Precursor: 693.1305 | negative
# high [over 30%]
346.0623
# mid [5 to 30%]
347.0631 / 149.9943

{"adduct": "[2M-H]-", "neutral_mass": "347.0686", "formula": "C12H15F2N5OS2", "fragments": "149.9943 C3H2F2N3S-", "smiles": "C(C)(C)(C)c1csc(CNC(=O)Nc2nnc(C(F)F)s2)n1", "instrument": "Bruker timsTOF Pro 2", "collision_energy": "20/40/60 eV combined", "ccs": "265.6"}
